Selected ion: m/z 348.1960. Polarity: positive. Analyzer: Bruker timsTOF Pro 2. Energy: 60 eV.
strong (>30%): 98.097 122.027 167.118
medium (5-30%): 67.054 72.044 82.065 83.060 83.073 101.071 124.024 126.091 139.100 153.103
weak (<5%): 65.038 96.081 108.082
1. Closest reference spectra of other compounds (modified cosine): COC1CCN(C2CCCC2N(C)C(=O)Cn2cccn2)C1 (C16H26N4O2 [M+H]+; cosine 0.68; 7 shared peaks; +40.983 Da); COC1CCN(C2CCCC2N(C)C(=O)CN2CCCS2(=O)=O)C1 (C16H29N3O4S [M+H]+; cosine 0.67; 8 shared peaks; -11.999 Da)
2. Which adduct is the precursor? [M+H]+
3. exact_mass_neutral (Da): 347.1879
4. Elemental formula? C15H29N3O4S
5. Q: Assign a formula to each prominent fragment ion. 167.118 C9H15N2O+; 126.091 C7H12NO+; 122.027 C3H8NO2S+; 101.071 C4H9N2O+; 98.097 C6H12N+
6. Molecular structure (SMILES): COC1CCN(C2CCCC2N(C)C(=O)CN(C)S(C)(=O)=O)C1
